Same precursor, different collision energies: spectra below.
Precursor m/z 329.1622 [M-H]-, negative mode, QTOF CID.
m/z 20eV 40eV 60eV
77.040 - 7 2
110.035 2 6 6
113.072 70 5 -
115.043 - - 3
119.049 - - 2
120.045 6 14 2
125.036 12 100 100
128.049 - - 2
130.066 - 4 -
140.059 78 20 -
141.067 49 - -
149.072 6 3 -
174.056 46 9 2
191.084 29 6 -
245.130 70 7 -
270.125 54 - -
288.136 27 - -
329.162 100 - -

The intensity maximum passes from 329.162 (C17H21N4O3-) at low energy to 125.036 (C5H5N2O2-) at high energy.
FORMULA	C17H22N4O3
SMILES	C(NC(=O)C(C)NC(=O)c1ccccc1)(c1nc(C)no1)C(C)C
